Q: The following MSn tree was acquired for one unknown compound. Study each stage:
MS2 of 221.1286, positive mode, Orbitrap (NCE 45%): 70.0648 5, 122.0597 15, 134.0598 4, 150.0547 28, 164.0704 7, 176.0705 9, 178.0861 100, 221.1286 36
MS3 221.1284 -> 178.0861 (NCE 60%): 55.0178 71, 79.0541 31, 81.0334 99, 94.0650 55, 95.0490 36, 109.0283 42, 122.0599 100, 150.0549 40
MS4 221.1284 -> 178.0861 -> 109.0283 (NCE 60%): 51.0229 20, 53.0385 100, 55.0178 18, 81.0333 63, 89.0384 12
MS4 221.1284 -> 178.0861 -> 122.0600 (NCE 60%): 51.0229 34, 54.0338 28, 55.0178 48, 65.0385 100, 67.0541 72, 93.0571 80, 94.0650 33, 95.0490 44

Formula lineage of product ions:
C12H17N2O2+ -(C2H5N)-> C10H12NO2+ -(C4H7N)-> C6H5O2+
C12H17N2O2+ -(C2H5N)-> C10H12NO2+ -(C3H4O)-> C7H8NO+
{"adduct": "[M+H]+", "formula": "C12H16N2O2", "smiles": "c1cc2c(c(N3CCNCC3)c1)OCCO2", "name": "Eltoprazine"}
